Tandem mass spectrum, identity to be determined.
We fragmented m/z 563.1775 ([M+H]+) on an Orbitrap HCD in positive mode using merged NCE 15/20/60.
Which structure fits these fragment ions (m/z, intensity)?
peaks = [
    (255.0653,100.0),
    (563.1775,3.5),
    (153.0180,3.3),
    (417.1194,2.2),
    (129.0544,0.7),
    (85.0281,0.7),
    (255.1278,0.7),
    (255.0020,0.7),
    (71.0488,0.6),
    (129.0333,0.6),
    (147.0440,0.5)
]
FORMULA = C27H30O13
SMILES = c1cccc(-c2cc(=O)c3c(O)cc(OC4OC(CO)C(O)C(O)C4OC4OC(C)C(O)C(O)C4O)cc3o2)c1
